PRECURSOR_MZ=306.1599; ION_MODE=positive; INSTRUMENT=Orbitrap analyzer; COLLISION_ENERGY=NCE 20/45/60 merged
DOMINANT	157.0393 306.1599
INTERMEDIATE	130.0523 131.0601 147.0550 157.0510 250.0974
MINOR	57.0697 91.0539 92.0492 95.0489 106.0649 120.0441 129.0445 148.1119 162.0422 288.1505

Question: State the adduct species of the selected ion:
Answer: [M+H]+
Question: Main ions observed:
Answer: 250.0974 C15H12N3O+, 157.0393 C9H5N2O+, 130.0523 C8H6N2+
Question: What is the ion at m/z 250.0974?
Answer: C15H12N3O+
Question: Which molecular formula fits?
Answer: C19H19N3O
Question: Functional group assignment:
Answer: amide, benzene ring
Question: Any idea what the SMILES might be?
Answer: CCCCc1ccc(NC(=O)c2ccc3nccnc3c2)cc1
